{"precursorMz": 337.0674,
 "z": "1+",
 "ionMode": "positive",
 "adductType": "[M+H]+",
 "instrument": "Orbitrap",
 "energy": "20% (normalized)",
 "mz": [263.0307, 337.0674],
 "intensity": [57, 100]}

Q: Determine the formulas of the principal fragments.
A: 263.0307 C12H11N2OS2+
Q: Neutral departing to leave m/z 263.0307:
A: C3H6O2
Q: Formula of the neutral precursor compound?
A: C15H16N2O3S2
Q: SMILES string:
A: CCOC(=O)C1CCc2sc3ncnc(SCC(C)=O)c3c21
